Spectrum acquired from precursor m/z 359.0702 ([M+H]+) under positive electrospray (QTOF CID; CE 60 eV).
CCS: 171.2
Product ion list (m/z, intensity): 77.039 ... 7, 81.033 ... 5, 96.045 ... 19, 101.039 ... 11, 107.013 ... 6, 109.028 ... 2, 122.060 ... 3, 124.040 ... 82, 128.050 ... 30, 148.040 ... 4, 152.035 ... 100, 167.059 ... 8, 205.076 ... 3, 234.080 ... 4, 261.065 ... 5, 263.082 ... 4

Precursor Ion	C17H15N2O5S+
Fragments	152.035 C7H6NO3+, 128.050 C9H6N+, 124.040 C6H6NO2+, 107.013 C6H3O2+, 77.039 C6H5+
Formula	C17H14N2O5S
Rdbe	12
Smiles	O=C(O)c1ccc(OC)c(NS(=O)(=O)c2cccc3cccnc23)c1
